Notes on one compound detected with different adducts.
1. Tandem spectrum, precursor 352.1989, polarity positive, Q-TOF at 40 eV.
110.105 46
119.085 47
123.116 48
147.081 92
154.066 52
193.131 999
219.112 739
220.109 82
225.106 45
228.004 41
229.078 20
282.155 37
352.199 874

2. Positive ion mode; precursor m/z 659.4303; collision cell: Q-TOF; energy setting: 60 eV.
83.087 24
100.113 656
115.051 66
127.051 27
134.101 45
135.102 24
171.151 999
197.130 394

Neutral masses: 329.2097 from 352.1989 as [M+Na]+, 329.2115 from 659.4303 as [2M+H]+.
formula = C19H27N3O2
fragments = from the [M+Na]+ precursor, 193.131 C9H18N2NaO+, 119.085 C9H11+
smiles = CC(NC(=O)NC1Cc2ccccc2C1)C(=O)N1CCCCC1C
